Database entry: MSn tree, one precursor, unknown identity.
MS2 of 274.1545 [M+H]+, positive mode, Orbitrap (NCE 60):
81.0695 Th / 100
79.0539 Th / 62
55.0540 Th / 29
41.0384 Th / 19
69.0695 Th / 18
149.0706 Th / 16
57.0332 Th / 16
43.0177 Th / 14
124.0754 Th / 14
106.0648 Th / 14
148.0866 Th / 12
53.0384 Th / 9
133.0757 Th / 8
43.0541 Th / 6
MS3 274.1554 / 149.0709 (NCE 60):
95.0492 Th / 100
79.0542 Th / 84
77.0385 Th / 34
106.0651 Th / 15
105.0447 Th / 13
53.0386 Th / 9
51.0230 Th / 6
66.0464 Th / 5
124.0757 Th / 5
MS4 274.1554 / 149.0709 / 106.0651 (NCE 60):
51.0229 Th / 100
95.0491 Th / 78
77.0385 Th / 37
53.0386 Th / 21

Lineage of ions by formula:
C15H20N3O2+, minus C7H11NO gives C8H9N2O+, minus CHNO gives C7H8N+
formula	C15H19N3O2
smiles	c1(C2CCCOCC2)nc(-c2cc(C)cc(C)n2)no1
